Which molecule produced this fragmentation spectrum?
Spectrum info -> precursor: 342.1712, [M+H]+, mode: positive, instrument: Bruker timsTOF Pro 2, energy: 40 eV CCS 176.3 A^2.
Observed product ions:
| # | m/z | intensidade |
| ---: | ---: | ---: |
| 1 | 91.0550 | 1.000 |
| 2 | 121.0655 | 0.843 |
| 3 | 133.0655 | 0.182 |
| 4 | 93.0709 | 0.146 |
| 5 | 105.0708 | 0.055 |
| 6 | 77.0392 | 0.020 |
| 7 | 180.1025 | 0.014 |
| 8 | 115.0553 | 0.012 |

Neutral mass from [M+H]+: 342.1712 - 1.0073 = 341.1639 Da.
Elemental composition C20H23NO4 (+3.6 ppm, RDBE 10), picked from 40 formulas within 10 ppm.
Fragments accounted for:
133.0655 C9H9O+, loss of C11H15NO3
121.0655 C8H9O+, loss of C12H15NO3
105.0708 C8H9+, loss of C12H15NO4
93.0709 C7H9+, loss of C13H15NO4
91.0550 C7H7+, loss of C13H17NO4; benzyl/tropylium
Structural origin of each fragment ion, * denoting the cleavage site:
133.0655 *C1OCCc2ccccc21
121.0655 *Cc1ccccc1OC
105.0708 *CCc1ccccc1*
Compound: c1ccc(OC)c(CN(CCO)C(=O)C2OCCc3ccccc32)c1; Formula: C20H23NO4
